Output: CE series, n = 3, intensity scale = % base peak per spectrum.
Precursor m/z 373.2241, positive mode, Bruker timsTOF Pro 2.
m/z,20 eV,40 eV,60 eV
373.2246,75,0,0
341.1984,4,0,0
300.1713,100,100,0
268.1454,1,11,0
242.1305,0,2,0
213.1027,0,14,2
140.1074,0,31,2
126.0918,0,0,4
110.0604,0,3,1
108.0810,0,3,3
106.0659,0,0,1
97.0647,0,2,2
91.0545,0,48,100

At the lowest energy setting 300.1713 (C17H22N3O2+) is the base peak; at the highest, 91.0545 (C7H7+) is.
{"adduct": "[M+H]+", "fragments": "300.1713 C17H22N3O2+; 268.1454 C16H18N3O+; 213.1027 C13H13N2O+; 140.1074 C8H14NO+; 91.0545 C7H7+", "formula": "C20H28N4O3", "smiles": "C(=O)(C(C)N1CCC(OC)(c2nc(Cc3ccccc3)no2)CC1)N(C)C"}
